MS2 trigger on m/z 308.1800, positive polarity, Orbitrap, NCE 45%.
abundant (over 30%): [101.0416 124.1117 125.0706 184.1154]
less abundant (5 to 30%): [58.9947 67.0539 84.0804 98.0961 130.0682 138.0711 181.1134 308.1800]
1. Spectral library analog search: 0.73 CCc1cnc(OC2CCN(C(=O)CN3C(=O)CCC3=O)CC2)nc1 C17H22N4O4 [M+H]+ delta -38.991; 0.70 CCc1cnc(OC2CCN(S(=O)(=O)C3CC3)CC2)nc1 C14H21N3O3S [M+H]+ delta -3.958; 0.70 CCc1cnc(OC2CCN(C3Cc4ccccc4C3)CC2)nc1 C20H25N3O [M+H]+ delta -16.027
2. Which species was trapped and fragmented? [M+H]+
3. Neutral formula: C16H25N3OS
4. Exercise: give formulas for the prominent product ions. 184.1154 C10H18NS+, 124.1117 C8H14N+, 101.0416 C5H9S+
5. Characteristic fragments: 84.0804 = tetrahydropyridinium (piperidine type)
6. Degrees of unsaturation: 6
7. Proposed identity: 5-ethyl-2-{[1-(thian-4-yl)piperidin-4-yl]oxy}pyrimidine
8. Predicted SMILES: CCc1cnc(OC2CCN(C3CCSCC3)CC2)nc1
